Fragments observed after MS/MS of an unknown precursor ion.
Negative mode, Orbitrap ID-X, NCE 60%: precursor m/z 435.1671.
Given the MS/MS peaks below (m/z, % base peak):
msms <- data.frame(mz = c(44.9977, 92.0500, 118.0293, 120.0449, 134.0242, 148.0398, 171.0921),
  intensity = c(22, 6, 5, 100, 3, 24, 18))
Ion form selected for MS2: [M+HCOO]-. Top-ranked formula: C22H22N4O3. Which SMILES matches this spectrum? Cc1nn(CCNC(=O)Cn2c(=O)oc3ccccc32)c(C)c1-c1ccccc1.
